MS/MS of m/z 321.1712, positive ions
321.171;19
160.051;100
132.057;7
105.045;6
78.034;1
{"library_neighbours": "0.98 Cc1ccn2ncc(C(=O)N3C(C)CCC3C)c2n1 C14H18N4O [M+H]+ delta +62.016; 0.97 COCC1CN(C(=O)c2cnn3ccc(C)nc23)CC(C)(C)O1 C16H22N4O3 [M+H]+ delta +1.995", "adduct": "[M+H]+", "formula": "C19H20N4O", "fragments": "160.051 C8H6N3O+; 132.057 C7H6N3+", "smiles": "Cc1ccn2ncc(C(=O)N3CCC(c4ccccc4C)C3)c2n1", "instrument": "Bruker timsTOF Pro 2", "collision_energy": "stepped 20/40/60 eV", "ccs": "178.9"}
